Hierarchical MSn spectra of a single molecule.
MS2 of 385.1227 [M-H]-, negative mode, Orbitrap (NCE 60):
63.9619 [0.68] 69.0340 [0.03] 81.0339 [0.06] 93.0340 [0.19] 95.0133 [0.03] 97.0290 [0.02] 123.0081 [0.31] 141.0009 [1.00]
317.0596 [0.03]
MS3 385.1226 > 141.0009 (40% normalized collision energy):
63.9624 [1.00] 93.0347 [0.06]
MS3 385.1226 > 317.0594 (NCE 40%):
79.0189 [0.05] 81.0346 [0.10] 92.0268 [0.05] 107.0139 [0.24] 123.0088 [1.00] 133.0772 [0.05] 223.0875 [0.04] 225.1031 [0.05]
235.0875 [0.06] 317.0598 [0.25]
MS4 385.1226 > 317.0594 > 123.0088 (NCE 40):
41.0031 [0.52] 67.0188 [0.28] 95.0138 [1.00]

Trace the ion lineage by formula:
C20H21N2O4S- -(C14H16N2O2)-> C6H5O2S-
1. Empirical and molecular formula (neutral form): C20H22N2O4S
2. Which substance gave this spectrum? N1,N1-dimethyl-N3-[(1r,3r)-3-(benzenesulfonyl)cyclobutyl]benzene-1,3-dicarboxamide
3. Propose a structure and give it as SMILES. CN(C)C(=O)c1cccc(C(=O)NC2CC(S(=O)(=O)c3ccccc3)C2)c1
